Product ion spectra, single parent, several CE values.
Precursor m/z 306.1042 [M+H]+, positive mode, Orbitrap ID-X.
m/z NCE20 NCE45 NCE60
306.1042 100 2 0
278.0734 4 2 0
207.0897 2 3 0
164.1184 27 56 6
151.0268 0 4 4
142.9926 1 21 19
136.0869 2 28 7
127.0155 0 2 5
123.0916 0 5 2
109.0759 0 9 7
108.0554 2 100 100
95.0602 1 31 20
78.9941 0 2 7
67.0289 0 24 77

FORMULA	C11H20N3O3PS
SMILES	CCN(CC)c1nc(C)cc(OP(=S)(OC)OC)n1
NAME	Pirimiphos-methyl
